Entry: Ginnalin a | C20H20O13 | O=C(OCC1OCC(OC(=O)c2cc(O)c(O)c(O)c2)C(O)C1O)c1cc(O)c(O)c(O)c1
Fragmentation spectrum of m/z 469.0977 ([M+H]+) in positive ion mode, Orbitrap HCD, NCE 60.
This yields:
large (>30%): 153.018
medium (5-30%): 79.018 125.023 143.034
small (<5%): 69.033 97.028 107.013
